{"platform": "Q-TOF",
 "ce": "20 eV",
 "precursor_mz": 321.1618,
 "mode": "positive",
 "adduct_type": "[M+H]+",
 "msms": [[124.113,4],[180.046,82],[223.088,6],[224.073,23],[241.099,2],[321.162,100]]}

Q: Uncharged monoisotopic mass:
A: 320.1536
Q: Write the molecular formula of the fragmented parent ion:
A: C17H22FN2O3+
Q: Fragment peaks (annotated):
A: 224.073 C11H11FNO3+, 223.088 C11H12FN2O2+, 180.046 C9H7FNO2+
Q: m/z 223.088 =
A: C11H12FN2O2+
Q: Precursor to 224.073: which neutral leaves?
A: C6H11N
Q: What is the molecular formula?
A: C17H21FN2O3
Q: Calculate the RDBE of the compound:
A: 8
Q: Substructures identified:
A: amide, benzene ring, morpholine, aryl fluoride
Q: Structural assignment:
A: C1CCC2C(C1)OCCN2C(=O)c1ccc(F)c(NC(C)=O)c1
